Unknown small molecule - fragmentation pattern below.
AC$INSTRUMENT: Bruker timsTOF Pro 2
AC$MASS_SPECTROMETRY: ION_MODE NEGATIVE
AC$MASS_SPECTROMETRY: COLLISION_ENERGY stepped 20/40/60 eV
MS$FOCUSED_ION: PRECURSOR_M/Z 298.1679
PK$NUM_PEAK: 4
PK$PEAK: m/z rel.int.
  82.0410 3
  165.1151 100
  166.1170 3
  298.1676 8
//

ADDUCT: [M-H]-
FORMULA: C16H21N5O
SMILES: C1CC1c1[nH]ccc1C(=O)N1CCCCC1c1n[nH]c(C)n1
NAME: 1-(2-cyclopropyl-1H-pyrrole-3-carbonyl)-2-(5-methyl-1H-1,2,4-triazol-3-yl)piperidine
